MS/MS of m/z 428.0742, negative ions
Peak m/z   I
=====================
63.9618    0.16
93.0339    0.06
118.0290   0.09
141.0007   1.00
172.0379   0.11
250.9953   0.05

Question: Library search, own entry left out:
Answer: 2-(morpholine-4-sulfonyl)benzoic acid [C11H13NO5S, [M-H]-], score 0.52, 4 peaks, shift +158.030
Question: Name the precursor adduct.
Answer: [M-H]-
Question: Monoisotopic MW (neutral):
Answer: 429.0817
Question: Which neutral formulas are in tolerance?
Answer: C20H19N3O4S2 (-0.5 ppm), C11H17ClFN7O8 (+0.8 ppm), C14H15F4N3O8 (+4.5 ppm); 130 CHNOPSFCl formulas within 5 ppm
Question: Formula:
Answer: C20H19N3O4S2
Question: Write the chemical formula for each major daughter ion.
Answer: 250.9953 C10H7N2O2S2-; 63.9618 O2S-
Question: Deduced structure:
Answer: CCOc1ccc(NC(=O)CSc2ccc(S(=O)(=O)c3ccccc3)nn2)cc1
Question: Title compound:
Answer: 2-{[6-(BENZENESULFONYL)PYRIDAZIN-3-YL]SULFANYL}-N-(4-ETHOXYPHENYL)ACETAMIDE
Question: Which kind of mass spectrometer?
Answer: Orbitrap ID-X
Question: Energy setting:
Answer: NCE 60
